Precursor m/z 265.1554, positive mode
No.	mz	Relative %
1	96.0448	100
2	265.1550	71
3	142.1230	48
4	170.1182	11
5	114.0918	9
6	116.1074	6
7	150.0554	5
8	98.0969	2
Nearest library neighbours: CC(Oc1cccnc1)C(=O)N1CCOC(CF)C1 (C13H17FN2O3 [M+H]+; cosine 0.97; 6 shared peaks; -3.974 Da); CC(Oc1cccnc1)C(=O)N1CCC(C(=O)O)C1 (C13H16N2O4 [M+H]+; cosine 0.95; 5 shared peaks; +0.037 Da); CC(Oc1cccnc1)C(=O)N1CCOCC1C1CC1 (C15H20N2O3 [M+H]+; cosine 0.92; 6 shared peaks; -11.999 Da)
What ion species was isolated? [M+H]+
Possible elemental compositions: C14H20N2O3 (+2.8 ppm), C9H21ClN6O (+6.0 ppm), C7H17FN8O2 (+8.6 ppm); 13 CHNOPSFCl formulas within 10 ppm
Composition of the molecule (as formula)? C14H20N2O3
Major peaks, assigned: 170.1182 C9H16NO2+, 142.1230 C8H16NO+, 96.0448 C5H6NO+
What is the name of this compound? 1-[(2R,6S)-2,6-dimethylmorpholin-4-yl]-2-(pyridin-3-yloxy)propan-1-one
Structure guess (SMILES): CC(Oc1cccnc1)C(=O)N1CC(C)OC(C)C1
Instrument: Bruker timsTOF Pro 2
Collision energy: 20 eV
CCS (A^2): 167.6
